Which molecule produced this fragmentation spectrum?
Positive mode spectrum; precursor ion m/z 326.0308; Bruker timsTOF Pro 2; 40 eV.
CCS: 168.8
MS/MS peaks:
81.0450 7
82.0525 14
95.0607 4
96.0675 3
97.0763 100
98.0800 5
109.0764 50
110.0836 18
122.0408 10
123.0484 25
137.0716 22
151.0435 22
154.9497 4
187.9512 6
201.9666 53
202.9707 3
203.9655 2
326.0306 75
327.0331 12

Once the [M+H]+ adduct is accounted for, M = 326.0308 - 1.0073 = 325.0235 Da.
Allowing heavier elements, C13H13BrFN3O fits at +2.8 ppm (RDBE 8).
Main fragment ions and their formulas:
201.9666 C7H6BrFN+, loss of C6H8N2O
151.0435 C8H6FNO+, loss of C5H8BrN2
137.0716 C7H9N2O+, loss of C6H5BrFN
123.0484 C7H6FN+, loss of C6H8BrN2O
122.0408 C7H5FN+, loss of C6H9BrN2O
109.0764 C6H9N2+, loss of C7H5BrFNO
97.0763 C5H9N2+, loss of C8H5BrFNO
82.0525 C4H6N2+, loss of C9H8BrFNO
81.0450 C4H5N2+, loss of C9H9BrFNO
Fragment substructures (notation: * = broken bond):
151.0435 *CC(=O)Nc1ccc(*)cc1F
137.0716 *C(=O)Cn1ccnc1CC
109.0764 *Cn1ccnc1CC
97.0763 *n1ccnc1CC
Answer: N-(4-bromo-2-fluorophenyl)-2-(2-ethyl-1H-imidazol-1-yl)acetamide; C13H13BrFN3O; CCc1nccn1CC(=O)Nc1ccc(Br)cc1F
